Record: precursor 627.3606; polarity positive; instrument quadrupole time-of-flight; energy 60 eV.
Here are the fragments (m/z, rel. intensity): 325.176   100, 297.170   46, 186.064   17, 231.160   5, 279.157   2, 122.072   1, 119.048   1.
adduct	[2M+Na]+
neutral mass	302.1855
formula	C15H22N6O
groups	amide, pyrrolidine, pyrazole
smiles	Cc1c(C(=O)N2CC(C)(C)CC2C)nnn1-c1ccn(C)n1
name	5-methyl-1-(1-methyl-1H-pyrazol-3-yl)-4-(2,4,4-trimethylpyrrolidine-1-carbonyl)-1H-1,2,3-triazole
